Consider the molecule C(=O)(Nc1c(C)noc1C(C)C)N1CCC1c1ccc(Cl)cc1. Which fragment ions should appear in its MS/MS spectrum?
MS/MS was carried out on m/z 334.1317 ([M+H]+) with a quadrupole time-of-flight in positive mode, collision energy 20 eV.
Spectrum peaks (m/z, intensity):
{"masses": [84.0809,85.0399,114.0917,124.0764,125.0160,126.0670,141.1030,151.0316,155.0823,167.0819,194.0374,196.1087,334.1325],
 "heights": [6,57,5,15,100,13,20,21,37,14,35,16,5],
 "annotation": ["C5H10N+","C3H5N2O+","","C7H10NO+","C7H6Cl+","C5H8N3O+","C7H13N2O+","C9H8Cl+","C7H11N2O2+","C8H11N2O2+","C10H9ClNO+","C9H14N3O2+","C17H21ClN3O2+"]}
